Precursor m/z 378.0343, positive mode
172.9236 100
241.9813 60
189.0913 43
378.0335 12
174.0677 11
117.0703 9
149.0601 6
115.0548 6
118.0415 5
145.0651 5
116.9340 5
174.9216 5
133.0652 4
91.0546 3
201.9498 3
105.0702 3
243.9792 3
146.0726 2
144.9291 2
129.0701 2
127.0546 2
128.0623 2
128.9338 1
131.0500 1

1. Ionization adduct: [M+H]+
2. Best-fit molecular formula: C17H16BrNO4
3. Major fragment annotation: 241.9813 C9H9BrNO2+; 189.0913 C12H13O2+; 174.0677 C11H10O2+; 172.9236 C5H2BrO2+; 117.0703 C9H9+
4. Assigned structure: O=C(c1occc1Br)N1CCCC1c1cccc2c1OCCO2
5. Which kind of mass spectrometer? Bruker timsTOF Pro 2
6. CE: 20/40/60 eV combined
7. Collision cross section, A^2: 168.1
